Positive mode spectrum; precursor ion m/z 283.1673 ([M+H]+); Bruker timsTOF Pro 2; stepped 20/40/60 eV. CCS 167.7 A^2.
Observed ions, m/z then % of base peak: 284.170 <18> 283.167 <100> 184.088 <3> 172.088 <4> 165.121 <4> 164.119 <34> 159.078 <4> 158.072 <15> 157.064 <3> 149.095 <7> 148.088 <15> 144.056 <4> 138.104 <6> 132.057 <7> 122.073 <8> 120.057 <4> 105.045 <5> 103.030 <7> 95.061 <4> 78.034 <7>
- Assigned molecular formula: C15H18N6
- Please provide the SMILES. CC(C)c1nnc2n1CC(Nc1ncccc1C#N)CC2
